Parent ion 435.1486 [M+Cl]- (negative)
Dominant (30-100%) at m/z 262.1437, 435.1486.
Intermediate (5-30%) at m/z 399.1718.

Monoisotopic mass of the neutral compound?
400.1798
Which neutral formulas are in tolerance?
C25H24N2O3 (+1.3 ppm), C22H25FN2O4 (-1.6 ppm), C17H28N4O5S (+2.9 ppm); 52 CHNOPSFCl formulas within 5 ppm
Which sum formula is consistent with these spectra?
C22H25FN2O4
Proposed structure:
Cc1cccc(OCC(=O)NC2CCCC(OC(=O)Nc3ccc(F)cc3)C2)c1
Instrument:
Orbitrap ID-X
Energy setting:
NCE 15%
